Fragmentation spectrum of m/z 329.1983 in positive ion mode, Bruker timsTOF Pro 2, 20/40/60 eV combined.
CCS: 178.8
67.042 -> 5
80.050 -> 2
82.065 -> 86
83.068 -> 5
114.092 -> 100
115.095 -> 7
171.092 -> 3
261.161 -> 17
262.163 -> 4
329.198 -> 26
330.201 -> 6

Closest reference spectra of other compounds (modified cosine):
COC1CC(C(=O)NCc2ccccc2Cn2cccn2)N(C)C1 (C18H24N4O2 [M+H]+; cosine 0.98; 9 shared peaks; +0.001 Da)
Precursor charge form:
[M+H]+
What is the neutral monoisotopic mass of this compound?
328.1899
Neutral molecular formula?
C18H24N4O2
MS2 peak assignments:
261.161 C15H21N2O2+; 114.092 C6H12NO+; 82.065 C5H8N+; 67.042 C4H5N+
Give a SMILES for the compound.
N1(C)CC(OC)CC1C(=O)NCc1ccc(Cn2cccn2)cc1
